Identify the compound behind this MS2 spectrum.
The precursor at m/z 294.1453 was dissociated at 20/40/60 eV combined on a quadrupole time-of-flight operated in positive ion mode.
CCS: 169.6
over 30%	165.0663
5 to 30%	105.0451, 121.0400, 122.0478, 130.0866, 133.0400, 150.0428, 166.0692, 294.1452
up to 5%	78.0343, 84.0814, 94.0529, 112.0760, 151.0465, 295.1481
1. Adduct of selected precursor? [M+H]+
2. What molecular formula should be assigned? C14H19N3O4
3. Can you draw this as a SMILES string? COc1ccc(NC(=O)N2CCC(C)(C(=O)O)C2)c(C)n1
